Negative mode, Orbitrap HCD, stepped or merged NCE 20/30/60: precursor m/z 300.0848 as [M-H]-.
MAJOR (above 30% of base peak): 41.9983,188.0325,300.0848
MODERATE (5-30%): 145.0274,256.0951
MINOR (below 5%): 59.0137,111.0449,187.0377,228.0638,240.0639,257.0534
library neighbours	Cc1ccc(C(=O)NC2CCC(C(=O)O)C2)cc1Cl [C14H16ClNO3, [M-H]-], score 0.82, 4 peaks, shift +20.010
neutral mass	301.0926
formula	C14H14F3NO3
fragments	256.0951 C13H13F3NO-; 228.0638 C11H9F3NO-; 188.0325 C8H5F3NO-; 145.0274 C7H4F3-; 111.0449 C6H7O2-; 41.9983 CNO-
smiles	O=C(O)CC1(NC(=O)c2cccc(C(F)(F)F)c2)CCC1
